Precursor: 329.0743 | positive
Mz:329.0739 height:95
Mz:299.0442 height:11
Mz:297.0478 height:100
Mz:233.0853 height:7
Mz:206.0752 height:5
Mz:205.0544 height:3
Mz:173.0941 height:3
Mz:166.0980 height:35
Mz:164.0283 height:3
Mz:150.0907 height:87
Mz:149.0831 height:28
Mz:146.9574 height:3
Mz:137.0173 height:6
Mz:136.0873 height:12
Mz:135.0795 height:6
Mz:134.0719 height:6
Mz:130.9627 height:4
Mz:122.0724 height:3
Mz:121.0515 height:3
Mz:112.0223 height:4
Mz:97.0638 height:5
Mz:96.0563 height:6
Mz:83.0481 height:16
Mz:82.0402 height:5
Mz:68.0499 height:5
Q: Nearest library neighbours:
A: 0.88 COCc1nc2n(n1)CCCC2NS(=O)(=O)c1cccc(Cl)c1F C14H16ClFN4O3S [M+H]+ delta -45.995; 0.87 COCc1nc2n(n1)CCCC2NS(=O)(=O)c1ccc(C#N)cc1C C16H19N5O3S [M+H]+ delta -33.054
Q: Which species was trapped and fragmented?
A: [M+H]+
Q: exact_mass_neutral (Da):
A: 328.0664
Q: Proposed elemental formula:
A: C12H16N4O3S2
Q: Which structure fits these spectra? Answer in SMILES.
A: COCc1nc2n(n1)CCCC2NS(=O)(=O)c1cccs1
Q: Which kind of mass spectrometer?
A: Bruker timsTOF Pro 2
Q: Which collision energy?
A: stepped 20/40/60 eV
Q: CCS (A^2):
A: 169.8
